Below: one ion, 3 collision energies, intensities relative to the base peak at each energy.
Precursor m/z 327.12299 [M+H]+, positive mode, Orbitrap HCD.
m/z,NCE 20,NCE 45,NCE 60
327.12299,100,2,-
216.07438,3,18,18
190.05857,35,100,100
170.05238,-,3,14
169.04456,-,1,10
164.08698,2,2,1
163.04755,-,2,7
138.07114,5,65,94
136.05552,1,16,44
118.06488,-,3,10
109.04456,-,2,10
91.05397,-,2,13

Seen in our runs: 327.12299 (C15H15F4N4+) tops the low-energy scan, 190.05857 (C7H7F3N3+) tops the high-energy scan.
1. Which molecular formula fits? C15H14F4N4
2. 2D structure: Fc1ccc(N2CCN(c3nccc(C(F)(F)F)n3)CC2)cc1
3. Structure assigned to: 2-[4-(4-fluorophenyl)piperazin-1-yl]-4-(trifluoromethyl)pyrimidine
